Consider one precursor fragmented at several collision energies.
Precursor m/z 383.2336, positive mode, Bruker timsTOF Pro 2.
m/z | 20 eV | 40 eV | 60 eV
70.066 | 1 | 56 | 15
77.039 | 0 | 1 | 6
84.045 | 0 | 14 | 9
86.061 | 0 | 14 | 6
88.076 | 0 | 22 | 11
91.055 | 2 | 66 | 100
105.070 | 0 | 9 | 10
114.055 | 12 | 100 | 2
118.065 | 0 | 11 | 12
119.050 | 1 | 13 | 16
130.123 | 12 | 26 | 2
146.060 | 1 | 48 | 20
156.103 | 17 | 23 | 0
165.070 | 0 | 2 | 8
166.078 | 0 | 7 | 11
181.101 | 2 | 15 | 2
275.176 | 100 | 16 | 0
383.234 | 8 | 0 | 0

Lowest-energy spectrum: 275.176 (C16H23N2O2+) on top. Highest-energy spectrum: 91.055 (C7H7+) on top.
1. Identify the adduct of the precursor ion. [M+H]+
2. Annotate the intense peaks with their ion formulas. 275.176 C16H23N2O2+, 181.101 C14H13+, 156.103 C8H14NO2+, 146.060 C9H8NO+, 130.123 C7H16NO+, 119.050 C8H7O+, 118.065 C8H8N+, 114.055 C5H8NO2+
3. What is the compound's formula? C23H30N2O3
4. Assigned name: rac-(2R,7S)-N-({2-[(benzyloxy)methyl]phenyl}methyl)-2,7-dimethyl-1,4-oxazepane-4-carboxamide
5. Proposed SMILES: c1(CNC(=O)N2CCC(C)OC(C)C2)ccccc1COCc1ccccc1
